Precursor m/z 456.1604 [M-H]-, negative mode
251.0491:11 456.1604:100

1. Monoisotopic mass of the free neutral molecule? 457.1671
2. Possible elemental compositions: C23H27N3O5S (+1.2 ppm), C18H34Cl2N3O4P (+2.8 ppm), C18H28ClN7O3S (+3.0 ppm), C12H28Cl2F3N9O2 (-4.0 ppm); 111 CHNOPSFCl formulas within 5 ppm
3. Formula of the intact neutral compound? C23H27N3O5S
4. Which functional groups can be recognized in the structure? ester; methoxy; tertiary amine; benzene ring; thiophene; pyrimidine
5. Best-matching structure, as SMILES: CCOC(=O)c1sc2nc(CN3CCc4cc(OC)c(OC)cc4C3C)[nH]c(=O)c2c1C
6. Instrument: Orbitrap ID-X
7. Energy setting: NCE 20%
